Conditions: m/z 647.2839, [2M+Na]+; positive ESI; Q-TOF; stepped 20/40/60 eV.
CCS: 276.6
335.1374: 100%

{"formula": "C18H20N2O3"}
